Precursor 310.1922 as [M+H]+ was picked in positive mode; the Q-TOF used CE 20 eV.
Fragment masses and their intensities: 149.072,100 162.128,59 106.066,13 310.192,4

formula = C19H23N3O
fragments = 162.128 C11H16N+; 149.072 C8H9N2O+; 106.066 C7H8N+
groups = urea; benzene ring; pyridine; pyrrolidine
name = 3-benzyl-N-[1-(pyridin-2-yl)ethyl]pyrrolidine-1-carboxamide
smiles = CC(NC(=O)N1CCC(Cc2ccccc2)C1)c1ccccn1
